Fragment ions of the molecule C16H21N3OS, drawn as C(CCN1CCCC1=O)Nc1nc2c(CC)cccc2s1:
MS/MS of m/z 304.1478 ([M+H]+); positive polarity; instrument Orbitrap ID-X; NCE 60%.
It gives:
98.0597  100 = C5H8NO+
126.0910  45 = C7H12NO+
70.0648  20 = C4H8N+
69.0332  6 = C4H5O+
286.1376  4 = C16H20N3S+
258.1061  2 = C14H16N3S+
